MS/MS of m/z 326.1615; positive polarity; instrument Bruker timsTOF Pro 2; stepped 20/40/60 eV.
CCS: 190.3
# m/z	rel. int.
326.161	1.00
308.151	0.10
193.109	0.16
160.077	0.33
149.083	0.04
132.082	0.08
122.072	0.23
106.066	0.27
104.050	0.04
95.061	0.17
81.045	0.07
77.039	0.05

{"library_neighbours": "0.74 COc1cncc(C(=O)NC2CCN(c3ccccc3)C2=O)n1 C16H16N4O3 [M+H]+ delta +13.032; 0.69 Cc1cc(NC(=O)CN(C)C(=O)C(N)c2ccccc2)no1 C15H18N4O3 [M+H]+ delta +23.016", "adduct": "[M+H]+", "formula": "C17H19N5O2", "groups": "amide; lactam; benzene ring; pyrimidine", "smiles": "CNc1nc(C)cc(C(=O)NC2CCN(c3ccccc3)C2=O)n1", "name": "6-methyl-2-(methylamino)-N-(2-oxo-1-phenylpyrrolidin-3-yl)pyrimidine-4-carboxamide"}
